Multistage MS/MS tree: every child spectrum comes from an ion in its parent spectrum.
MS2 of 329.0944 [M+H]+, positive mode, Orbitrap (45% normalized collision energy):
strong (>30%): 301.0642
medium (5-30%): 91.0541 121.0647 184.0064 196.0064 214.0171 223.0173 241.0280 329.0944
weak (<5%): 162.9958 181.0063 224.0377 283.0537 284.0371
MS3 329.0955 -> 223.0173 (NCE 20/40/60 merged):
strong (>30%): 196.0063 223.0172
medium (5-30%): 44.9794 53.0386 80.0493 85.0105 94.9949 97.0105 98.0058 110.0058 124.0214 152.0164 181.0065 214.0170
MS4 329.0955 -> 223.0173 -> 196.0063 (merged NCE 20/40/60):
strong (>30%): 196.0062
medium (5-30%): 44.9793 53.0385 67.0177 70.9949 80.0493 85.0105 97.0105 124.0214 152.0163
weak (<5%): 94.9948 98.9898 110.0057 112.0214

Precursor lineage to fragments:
C17H17N2O3S+ -(C8H10)-> C9H7N2O3S+ -(CHN)-> C8H6NO3S+
- Suggest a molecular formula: C17H16N2O3S
- Resolved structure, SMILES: CCOC(=O)c1sc2nc(Cc3ccccc3)[nH]c(=O)c2c1C
